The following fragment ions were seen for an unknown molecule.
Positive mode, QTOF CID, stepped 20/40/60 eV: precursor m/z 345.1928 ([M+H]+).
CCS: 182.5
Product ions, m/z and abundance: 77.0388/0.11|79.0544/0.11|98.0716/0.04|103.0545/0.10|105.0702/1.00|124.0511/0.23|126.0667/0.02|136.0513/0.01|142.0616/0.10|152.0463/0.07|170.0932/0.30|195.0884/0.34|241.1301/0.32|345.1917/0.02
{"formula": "C18H24N4O3", "smiles": "CCOC(=O)c1cnn(C)c1NC(=O)CN(C)C(C)c1ccccc1", "name": "ethyl 1-methyl-5-{2-[methyl(1-phenylethyl)amino]acetamido}-1H-pyrazole-4-carboxylate"}
